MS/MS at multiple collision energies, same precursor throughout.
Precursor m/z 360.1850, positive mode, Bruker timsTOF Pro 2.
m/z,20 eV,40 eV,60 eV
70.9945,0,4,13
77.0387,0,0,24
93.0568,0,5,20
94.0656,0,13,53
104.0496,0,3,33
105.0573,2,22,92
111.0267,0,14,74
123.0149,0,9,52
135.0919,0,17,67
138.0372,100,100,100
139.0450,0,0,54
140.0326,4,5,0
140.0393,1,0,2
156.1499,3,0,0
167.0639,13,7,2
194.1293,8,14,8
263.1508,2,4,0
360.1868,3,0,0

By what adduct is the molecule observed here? [M+H]+
What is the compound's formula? C18H25N5OS
Elucidated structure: Cc1c(C2C(CNCc3cnc(C4CC4)s3)CC(=O)N2C)cnn1C
